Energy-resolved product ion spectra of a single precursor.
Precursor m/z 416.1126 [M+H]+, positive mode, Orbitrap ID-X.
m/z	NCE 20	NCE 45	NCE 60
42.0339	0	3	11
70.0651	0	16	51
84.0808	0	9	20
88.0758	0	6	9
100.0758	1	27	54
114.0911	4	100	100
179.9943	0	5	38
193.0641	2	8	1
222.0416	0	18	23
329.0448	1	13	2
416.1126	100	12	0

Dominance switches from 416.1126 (C17H26N3O3S3+) to 114.0911 (C6H12NO+) across the collision energy range.
fragments	329.0448 C13H17N2O2S3+; 222.0416 C11H12NS2+; 179.9943 C8H6NS2+; 114.0911 C6H12NO+; 100.0758 C5H10NO+; 84.0808 C5H10N+; 70.0651 C4H8N+; 42.0339 C2H4N+
formula	C17H25N3O3S3
smiles	CC(C)Cc1csc(-c2csc(S(=O)(=O)NCCN3CCOCC3)c2)n1
name	4-[4-(2-METHYLPROPYL)-1,3-THIAZOL-2-YL]-N-[2-(MORPHOLIN-4-YL)ETHYL]THIOPHENE-2-SULFONAMIDE
